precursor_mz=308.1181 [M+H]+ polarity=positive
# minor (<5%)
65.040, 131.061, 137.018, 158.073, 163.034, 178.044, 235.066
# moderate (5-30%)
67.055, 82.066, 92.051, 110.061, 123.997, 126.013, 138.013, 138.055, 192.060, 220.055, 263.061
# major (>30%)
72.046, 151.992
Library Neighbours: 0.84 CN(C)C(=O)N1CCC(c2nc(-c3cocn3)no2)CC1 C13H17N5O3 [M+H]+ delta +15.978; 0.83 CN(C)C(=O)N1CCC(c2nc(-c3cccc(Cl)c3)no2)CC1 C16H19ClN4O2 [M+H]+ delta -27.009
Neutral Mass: 307.1103
Candidate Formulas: C13H17N5O2S (+1.7 ppm), C10H21ClF3N3S (+3.7 ppm), C12H22Cl2F3N (+8.7 ppm); 40 CHNOPSFCl formulas within 10 ppm
Formula: C13H17N5O2S
Fragments: 151.992 C5H2N3OS+; 110.061 C6H8NO+; 72.046 C3H6NO+
Groups: urea; piperidine; thiazole
Name: N,N-dimethyl-4-[3-(1,3-thiazol-4-yl)-1,2,4-oxadiazol-5-yl]piperidine-1-carboxamide
Smiles: CN(C)C(=O)N1CCC(c2nc(-c3cscn3)no2)CC1
Instrument: Bruker timsTOF Pro 2
Collision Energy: 40 eV
Ccs: 165.4
